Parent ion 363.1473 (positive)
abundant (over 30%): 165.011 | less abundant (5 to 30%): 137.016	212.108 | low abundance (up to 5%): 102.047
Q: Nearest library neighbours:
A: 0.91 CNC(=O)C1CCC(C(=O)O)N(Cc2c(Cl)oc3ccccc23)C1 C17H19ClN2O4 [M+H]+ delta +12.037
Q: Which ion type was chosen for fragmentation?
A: [M+H]+
Q: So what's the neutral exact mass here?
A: 362.1397
Q: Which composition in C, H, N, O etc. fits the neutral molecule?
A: C19H23ClN2O3
Q: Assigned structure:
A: O=C(NC1CC1)C(O)C1CCN(Cc2c(Cl)oc3ccccc23)CC1
Q: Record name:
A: 2-{1-[(2-chloro-1-benzofuran-3-yl)methyl]piperidin-4-yl}-N-cyclopropyl-2-hydroxyacetamide
Q: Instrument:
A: Bruker timsTOF Pro 2
Q: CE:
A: 40 eV
Q: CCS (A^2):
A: 181.1
